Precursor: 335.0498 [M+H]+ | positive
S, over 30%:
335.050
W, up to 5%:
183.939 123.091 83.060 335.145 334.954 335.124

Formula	C14H15BrN4O
Smiles	Cc1nccn1CC1CN(C(=O)c2cncc(Br)c2)C1
Instrument	Orbitrap ID-X
Collision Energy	NCE 20
